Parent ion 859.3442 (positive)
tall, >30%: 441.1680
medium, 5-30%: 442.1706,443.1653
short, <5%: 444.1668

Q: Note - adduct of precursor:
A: [2M+Na]+
Q: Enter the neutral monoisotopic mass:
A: 418.1772
Q: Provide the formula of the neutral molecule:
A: C21H27ClN4O3
Q: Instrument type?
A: Bruker timsTOF Pro 2
Q: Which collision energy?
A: 40 eV
Q: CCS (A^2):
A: 285.1
